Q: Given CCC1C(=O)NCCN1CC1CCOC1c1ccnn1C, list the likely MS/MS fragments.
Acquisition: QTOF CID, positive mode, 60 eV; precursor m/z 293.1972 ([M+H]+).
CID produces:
70.0660 8 C4H8N+
82.0658 19 C5H8N+
83.0616 19 C4H7N2+
84.0691 24 C4H8N2+
84.0816 100 C5H10N+
85.0769 6 C4H9N2+
94.0659 9 C6H8N+
95.0611 28 C5H7N2+
96.0812 18 C6H10N+
106.0658 6 C7H8N+
111.0559 8 C5H7N2O+
113.0717 6 C5H9N2O+
113.1080 75 C6H13N2+
119.0611 11 C7H7N2+
137.0717 9 C7H9N2O+
151.0874 14 C8H11N2O+
